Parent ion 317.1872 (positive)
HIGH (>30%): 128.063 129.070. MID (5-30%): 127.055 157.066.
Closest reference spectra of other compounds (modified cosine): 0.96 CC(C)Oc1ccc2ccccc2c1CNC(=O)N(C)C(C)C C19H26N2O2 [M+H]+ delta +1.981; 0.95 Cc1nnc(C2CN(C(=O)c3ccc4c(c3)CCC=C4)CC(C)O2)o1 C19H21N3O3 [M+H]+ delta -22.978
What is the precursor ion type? [M+H]+
Which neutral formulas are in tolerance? C18H24N2O3 (+3.9 ppm), C16H26F2N2S (+4.6 ppm), C14H28F3O2P (+6.4 ppm), C13H24F4N2O2 (+8.0 ppm), C18H27ClF2 (+9.5 ppm); 26 CHNOPSFCl formulas within 10 ppm
Candidate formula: C18H24N2O3
Fragment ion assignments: 129.070 C10H9+; 128.063 C10H8+; 127.055 C10H7+
Structure, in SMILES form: CC(O)CNC(=O)NCc1c(OC(C)C)ccc2ccccc12
MS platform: Bruker timsTOF Pro 2
Collision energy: 60 eV
Collision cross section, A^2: 175.1
